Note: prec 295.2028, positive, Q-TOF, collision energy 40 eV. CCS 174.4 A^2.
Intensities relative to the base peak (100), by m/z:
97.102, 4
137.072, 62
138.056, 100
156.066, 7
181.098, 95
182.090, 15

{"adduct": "[M+H]+", "formula": "C16H26N2O3", "smiles": "CC(C)c1cc(C(=O)N2CCOC(C(C)(C)C)CC2)no1"}
